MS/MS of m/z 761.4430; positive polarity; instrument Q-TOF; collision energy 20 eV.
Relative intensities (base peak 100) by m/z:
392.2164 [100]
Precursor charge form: [2M+Na]+. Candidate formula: C18H31N3O5.
